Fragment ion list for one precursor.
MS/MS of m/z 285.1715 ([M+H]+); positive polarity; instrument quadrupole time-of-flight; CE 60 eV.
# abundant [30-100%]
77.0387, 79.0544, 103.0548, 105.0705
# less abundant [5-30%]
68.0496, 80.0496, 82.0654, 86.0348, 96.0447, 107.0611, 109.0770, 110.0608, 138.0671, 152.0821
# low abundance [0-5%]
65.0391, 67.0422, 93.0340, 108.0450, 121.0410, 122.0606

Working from [M+H]+: M = 285.1715 - 1.0073 = 284.1642 Da.
At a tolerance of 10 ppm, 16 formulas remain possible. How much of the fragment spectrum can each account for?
C16H20N4O +1.8 ppm, 95%
C13H21FN4O2 -2.2 ppm, 95%
C14H25N2O2P -4.0 ppm, 93%
C9H17FN10 +7.2 ppm, 81%
Fragment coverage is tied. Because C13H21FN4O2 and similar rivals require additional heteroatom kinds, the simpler C16H20N4O is chosen (+1.8 ppm; RDBE 9).
Peak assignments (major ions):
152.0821 C7H10N3O+, loss of C9H11N
138.0671 C6H8N3O+, loss of C10H13N
109.0770 C6H9N2+, loss of C10H12N2O
105.0705 C8H9+, loss of C8H12N4O
103.0548 C8H7+, loss of C8H14N4O
82.0654 C5H8N+, loss of C11H13N3O
79.0544 C6H7+, loss of C10H14N4O
77.0387 C6H5+, loss of C10H16N4O; phenyl
68.0496 C4H6N+, loss of C12H15N3O
The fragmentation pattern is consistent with Nc1nc(O)cc(C2CCN(CCc3ccccc3)C2)n1, formula C16H20N4O.
